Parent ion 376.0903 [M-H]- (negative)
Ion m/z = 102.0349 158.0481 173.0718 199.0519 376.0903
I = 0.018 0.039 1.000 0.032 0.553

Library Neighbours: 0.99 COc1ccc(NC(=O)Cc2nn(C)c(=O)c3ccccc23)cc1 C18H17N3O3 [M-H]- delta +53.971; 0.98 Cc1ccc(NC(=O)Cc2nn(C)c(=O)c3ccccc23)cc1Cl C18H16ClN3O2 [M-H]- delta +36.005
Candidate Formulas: C16H19N5O2S2 (-1.2 ppm), C18H14F3N3O3 (-3.0 ppm), C15H24Cl2F3NS (+4.5 ppm), C10H21F2N5O4S2 (-7.2 ppm); 127 CHNOPSFCl formulas within 10 ppm
Formula: C18H14F3N3O3
Fragments: 199.0519 C11H7N2O2-; 173.0718 C10H9N2O-; 158.0481 C9H6N2O-
Groups: amide; benzene ring; trifluoromethyl
Smiles: Cn1nc(CC(=O)Nc2cccc(OC(F)(F)F)c2)c2ccccc2c1=O
Instrument: Bruker timsTOF Pro 2
Collision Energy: 20 eV
Ccs: 197.1
